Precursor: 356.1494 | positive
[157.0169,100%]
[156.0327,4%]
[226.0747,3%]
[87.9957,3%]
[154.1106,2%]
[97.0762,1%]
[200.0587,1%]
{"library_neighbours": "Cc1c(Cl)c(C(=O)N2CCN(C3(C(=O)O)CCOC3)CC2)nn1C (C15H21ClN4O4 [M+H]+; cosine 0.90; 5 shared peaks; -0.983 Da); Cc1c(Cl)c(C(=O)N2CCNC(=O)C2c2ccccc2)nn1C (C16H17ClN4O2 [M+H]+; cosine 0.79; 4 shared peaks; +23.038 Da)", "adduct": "[M+H]+", "formula": "C15H22ClN5O3", "rdbe": "7", "smiles": "C1OCCC1(C(N)=O)N1CCN(C(=O)c2nn(C)c(C)c2Cl)CC1", "instrument": "Bruker timsTOF Pro 2", "collision_energy": "60 eV", "ccs": "185.8"}
